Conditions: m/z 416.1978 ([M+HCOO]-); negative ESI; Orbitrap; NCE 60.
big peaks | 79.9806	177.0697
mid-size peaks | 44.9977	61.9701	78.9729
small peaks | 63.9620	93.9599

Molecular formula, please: C16H29N5O3S. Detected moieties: sulfonamide; urea; piperidine; pyrazole. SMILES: CCc1nn(C)c(CC)c1CNC(=O)N1CCC(CS(N)(=O)=O)CC1.
